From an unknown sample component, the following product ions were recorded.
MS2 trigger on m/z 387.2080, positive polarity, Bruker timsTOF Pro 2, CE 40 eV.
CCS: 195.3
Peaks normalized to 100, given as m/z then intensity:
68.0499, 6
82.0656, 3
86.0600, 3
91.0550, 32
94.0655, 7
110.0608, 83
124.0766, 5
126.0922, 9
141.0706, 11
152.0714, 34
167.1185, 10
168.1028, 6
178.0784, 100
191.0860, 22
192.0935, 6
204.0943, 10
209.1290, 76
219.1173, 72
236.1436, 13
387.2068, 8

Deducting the [M+H]+ adduct from the precursor gives 387.2080 - 1.0073 = 386.2007 Da.
Mass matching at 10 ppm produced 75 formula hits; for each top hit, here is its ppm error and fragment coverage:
C22H27FN2O3 +0.4 ppm, 100%
C25H26N2O2 +3.4 ppm, 100%
C15H24F2N8O2 +4.4 ppm, 100%
C22H30N2O2S -5.4 ppm, 100%
Fragment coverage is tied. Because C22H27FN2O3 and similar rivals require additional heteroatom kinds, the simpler C25H26N2O2 is chosen (+3.4 ppm; RDBE 14).
Diagnostic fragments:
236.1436 C17H18N+, loss of C8H9NO2
219.1173 C17H15+, loss of C8H12N2O2
209.1290 C11H17N2O2+, loss of C14H10
191.0860 C15H11+, loss of C10H16N2O2
178.0784 C14H10+, loss of C11H17N2O2
152.0714 C8H10NO2+, loss of C17H17N
141.0706 C11H9+, loss of C14H18N2O2
110.0608 C6H8NO+, loss of C19H19NO
91.0550 C7H7+, loss of C18H20N2O2; benzyl/tropylium
Annotation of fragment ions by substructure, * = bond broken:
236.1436 *NCC1CC2c3ccccc3C1c1ccccc12
219.1173 *CC1CC2c3ccccc3C1c1ccccc12
209.1290 *CC(*)CNC(=O)CCc1c(C)noc1C
191.0860 *CC1c2ccccc2C(*)c2ccccc21
Conclusion: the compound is Cc1noc(C)c1CCC(=O)NCC1CC2c3ccccc3C1c1ccccc12, formula C25H26N2O2.
